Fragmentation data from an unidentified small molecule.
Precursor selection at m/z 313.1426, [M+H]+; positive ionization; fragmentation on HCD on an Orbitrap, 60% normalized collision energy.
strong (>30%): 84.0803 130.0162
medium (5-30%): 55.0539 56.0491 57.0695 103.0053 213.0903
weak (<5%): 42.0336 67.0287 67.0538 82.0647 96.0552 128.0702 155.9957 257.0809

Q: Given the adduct [M+H]+, what is the neutral mass? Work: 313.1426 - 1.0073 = 312.1353 Da.
Q: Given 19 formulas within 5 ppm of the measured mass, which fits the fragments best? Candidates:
C14H21ClN4O2 +0.1 ppm, 100%
C13H21N4O3P +0.6 ppm, 100%
C12H17FN6O3 +2.3 ppm, 99%
C10H22FN4O4P -3.0 ppm, 94%
C12H20N6O2S -4.9 ppm, 94%
On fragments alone C14H21ClN4O2 and C13H21N4O3P are a draw. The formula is C14H21ClN4O2 (+0.1 ppm, RDBE 6).
Can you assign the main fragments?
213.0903 C9H14ClN4+, loss of a Boc group, as isobutene + CO2 (C5H8O2)
130.0162 C4H5ClN3+, loss of C10H17NO2
84.0803 C5H10N+, loss of C9H12ClN3O2; tetrahydropyridinium (piperidine type)
56.0491 C3H6N+, loss of C11H16ClN3O2
55.0539 C4H7+, loss of C10H15ClN4O2
Fragment-to-structure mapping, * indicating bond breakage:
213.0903 *N1CCC(Nc2cc(Cl)ncn2)CC1
130.0162 *Nc1cc(Cl)ncn1
84.0803 *C1CCN(*)CC1
55.0539 *C(C)(C)C
Identified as CC(C)(C)OC(=O)N1CCC(Nc2cc(Cl)ncn2)CC1 (molecular formula C14H21ClN4O2).
